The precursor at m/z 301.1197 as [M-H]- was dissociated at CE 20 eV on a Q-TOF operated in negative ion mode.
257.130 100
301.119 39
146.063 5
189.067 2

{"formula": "C16H18N2O4", "fragments": "257.130 C15H17N2O2-; 146.063 C9H8NO-", "smiles": "C1(C(=O)O)CCCN(C(=O)c2ccc3c(c2)CCC(=O)N3)C1"}
